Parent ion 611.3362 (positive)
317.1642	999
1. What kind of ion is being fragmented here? [2M+Na]+
2. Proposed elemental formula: C16H23FN2O2
3. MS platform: Bruker timsTOF Pro 2
4. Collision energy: stepped 20/40/60 eV
5. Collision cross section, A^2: 259.1
